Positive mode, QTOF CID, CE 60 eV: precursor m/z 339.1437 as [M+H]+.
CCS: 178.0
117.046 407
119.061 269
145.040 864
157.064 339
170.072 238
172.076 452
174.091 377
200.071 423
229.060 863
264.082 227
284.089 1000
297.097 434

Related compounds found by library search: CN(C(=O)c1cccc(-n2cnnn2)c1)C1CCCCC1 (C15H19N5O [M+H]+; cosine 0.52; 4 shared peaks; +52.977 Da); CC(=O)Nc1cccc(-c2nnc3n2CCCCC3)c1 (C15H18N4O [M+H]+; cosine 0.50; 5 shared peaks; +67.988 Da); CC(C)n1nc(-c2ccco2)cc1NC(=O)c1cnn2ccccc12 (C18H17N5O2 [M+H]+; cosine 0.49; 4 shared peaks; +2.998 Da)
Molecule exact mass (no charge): 338.1354
Which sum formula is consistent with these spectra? C16H17F3N4O
Key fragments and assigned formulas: 297.097 C13H12F3N4O+, 284.089 C12H11F3N4O+, 264.082 C12H10F2N4O+
Structure, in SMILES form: FC(F)(F)CC(=O)Nc1cccc(-c2nnc3n2CCCCC3)c1
